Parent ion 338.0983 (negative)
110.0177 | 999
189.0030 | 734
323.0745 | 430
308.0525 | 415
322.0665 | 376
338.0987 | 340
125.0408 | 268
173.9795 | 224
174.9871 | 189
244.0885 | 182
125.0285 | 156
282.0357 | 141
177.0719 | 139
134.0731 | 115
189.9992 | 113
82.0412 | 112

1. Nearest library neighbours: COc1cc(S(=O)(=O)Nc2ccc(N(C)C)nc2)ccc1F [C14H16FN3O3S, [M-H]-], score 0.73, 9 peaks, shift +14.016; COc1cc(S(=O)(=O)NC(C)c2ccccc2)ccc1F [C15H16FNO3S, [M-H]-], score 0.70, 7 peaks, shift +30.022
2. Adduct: [M-H]-
3. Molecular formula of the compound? C15H18FN3O3S
4. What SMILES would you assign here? C1CC1C(C)n1nccc1NS(=O)(=O)c1ccc(F)c(OC)c1
5. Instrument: Bruker timsTOF Pro 2
6. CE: 40 eV
7. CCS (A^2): 174.6
